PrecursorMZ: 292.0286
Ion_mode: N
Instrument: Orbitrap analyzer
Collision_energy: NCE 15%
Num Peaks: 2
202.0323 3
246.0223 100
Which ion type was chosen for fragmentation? [M+HCOO]-. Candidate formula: C12H9NO3S. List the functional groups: carboxylic acid; amide; benzene ring; thiophene. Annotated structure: O=C(O)c1cccc(NC(=O)c2cccs2)c1.
